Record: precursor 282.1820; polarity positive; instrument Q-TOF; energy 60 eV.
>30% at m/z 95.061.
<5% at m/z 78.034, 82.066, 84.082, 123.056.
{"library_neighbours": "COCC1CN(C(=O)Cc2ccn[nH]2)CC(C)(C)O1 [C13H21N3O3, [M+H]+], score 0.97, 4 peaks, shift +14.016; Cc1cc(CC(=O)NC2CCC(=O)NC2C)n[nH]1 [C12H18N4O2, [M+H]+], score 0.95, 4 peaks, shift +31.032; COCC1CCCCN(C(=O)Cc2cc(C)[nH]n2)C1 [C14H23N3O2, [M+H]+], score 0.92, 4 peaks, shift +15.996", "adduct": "[M+H]+", "candidate_formulas": "C14H23N3O3 (+2.8 ppm), C12H25F2N3S (+3.6 ppm), C12H20FN7 (-6.0 ppm); 11 CHNOPSFCl formulas within 10 ppm", "formula": "C14H23N3O3", "fragments": "95.061 C5H7N2+; 84.082 C5H10N+", "smiles": "COCC1CN(C(=O)Cc2cc(C)[nH]n2)CC(C)(C)O1"}
